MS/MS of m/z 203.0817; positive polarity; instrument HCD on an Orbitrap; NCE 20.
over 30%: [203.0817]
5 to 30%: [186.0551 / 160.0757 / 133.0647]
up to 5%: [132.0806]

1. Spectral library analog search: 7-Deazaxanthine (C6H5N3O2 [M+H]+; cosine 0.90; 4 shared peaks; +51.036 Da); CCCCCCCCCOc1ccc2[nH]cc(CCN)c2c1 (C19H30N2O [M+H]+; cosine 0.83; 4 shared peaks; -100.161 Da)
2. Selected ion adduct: [M+H]+
3. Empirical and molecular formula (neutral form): C11H10N2O2
4. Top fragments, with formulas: 186.0551 C11H8NO2+
5. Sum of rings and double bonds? 8
6. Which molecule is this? Tolimidone
7. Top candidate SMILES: Cc1cccc(Oc2cnc(=O)[nH]c2)c1
